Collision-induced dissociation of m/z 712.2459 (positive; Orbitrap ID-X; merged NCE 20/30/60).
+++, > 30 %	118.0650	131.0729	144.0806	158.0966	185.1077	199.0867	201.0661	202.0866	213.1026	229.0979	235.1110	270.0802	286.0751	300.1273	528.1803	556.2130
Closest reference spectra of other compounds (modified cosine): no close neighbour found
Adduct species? [M+H]+
Formula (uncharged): C39H39Cl2N5O4
Can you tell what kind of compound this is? Organoheterocyclic compounds > Indoles and derivatives > Indolecarboxylic acids and derivatives
Which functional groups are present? carboxylic acid, lactam, benzene ring, indole, pyrazole, aryl chloride
SMILES: Cc1cc(OCCCc2c3n(c4c(-c5c(C)nn(C)c5C)c(Cl)ccc24)C(C)CN(c2cn(C)c4ccc(C(=O)O)cc24)C3=O)cc(C)c1Cl
